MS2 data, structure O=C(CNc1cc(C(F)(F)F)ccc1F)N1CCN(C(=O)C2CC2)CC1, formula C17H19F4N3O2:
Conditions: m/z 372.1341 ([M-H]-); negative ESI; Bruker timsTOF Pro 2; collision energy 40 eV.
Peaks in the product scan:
84.0455 = 7% C4H6NO- | 145.0263 = 4% C7H4F3- | 153.1027 = 9% C8H13N2O- | 163.0180 = 28% C7H3F4- | 170.0216 = 9% C8H3F3N- | 185.0330 = 16% C8H4F3N2- | 199.0250 = 7% C9H4F3NO- | 200.0210 = 20% | 201.0283 = 4% | 211.0493 = 4% C10H6F3N2- | 213.0286 = 18% C9H4F3N2O- | 215.0437 = 4% C9H6F3N2O- | 218.0241 = 4% | 221.0531 = 4% C11H7F2N2O- | 234.0608 = 7% C12H8F2N2O- | 239.0806 = 4% C12H10F3N2- | 240.0523 = 8% | 241.0600 = 100% | 283.0713 = 17%
